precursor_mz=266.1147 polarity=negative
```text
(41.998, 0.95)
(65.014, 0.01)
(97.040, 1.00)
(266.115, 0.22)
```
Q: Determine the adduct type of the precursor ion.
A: [M-H]-
Q: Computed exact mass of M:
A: 267.1219
Q: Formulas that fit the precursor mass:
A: C12H17N3O4 (+0.3 ppm), C10H19F2N3OS (+1.1 ppm), C12H23ClFNS (-1.5 ppm), C9H18FN3O5 (-4.0 ppm), C13H13N7 (-4.7 ppm); 6 CHNOPSFCl formulas within 5 ppm
Q: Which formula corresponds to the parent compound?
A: C12H17N3O4
Q: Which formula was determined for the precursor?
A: C12H16N3O4-
Q: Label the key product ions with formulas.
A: 97.040 C4H5N2O-; 41.998 CNO-
Q: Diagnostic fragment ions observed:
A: 41.998 = cyanate
Q: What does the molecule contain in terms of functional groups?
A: urea
Q: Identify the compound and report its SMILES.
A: c1(NC(=O)NCC2CC3COCC3O2)cc(C)no1
Q: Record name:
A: rac-1-{[(3aR,6aR)-hexahydrofuro[2,3-c]furan-2-yl]methyl}-3-(3-methyl-1,2-oxazol-5-yl)urea
Q: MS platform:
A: Orbitrap ID-X, MSn scans merged into one pseudo-MS2
Q: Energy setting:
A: NCE 20/30/40/60 merged
